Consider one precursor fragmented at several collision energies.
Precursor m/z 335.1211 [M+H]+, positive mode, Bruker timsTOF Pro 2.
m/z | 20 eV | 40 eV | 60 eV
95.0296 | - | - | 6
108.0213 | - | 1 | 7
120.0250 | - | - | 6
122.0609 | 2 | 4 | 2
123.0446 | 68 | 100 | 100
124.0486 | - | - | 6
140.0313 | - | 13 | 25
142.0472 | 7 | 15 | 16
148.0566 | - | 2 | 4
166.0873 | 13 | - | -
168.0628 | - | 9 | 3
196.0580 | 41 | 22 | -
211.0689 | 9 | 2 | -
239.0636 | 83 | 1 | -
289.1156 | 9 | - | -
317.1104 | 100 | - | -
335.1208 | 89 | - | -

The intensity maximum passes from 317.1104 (C17H15F2N2O2+) at low energy to 123.0446 (C7H7O2+) at high energy.
1. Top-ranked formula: C17H16F2N2O3
2. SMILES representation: CCc1ccc(C(=O)NC2CCN(c3c(F)cccc3F)C2=O)o1
